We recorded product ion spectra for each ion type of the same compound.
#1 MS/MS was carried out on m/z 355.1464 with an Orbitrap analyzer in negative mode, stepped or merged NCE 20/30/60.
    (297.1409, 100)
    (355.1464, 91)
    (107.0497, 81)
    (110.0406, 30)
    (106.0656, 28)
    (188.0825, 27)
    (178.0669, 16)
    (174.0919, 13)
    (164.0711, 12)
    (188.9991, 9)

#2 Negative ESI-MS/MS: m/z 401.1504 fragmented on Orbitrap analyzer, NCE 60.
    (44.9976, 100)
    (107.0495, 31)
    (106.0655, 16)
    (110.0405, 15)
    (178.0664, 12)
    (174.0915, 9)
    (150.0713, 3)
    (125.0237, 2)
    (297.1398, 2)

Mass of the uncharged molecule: 356.1537 from 355.1464 as [M-H]-; 356.1522 from 401.1504 as [M+HCOO]-.
Q: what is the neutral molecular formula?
C20H21FN2O3
For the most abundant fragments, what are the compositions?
from the [M+HCOO]- precursor, 174.0915 C11H12NO-, 110.0405 C6H5FN-, 107.0495 C7H7O-, 106.0655 C7H8N-
Any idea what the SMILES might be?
Cc1ccc(OCC(=O)NCC2CC(=O)N(c3ccc(F)cc3)C2)cc1
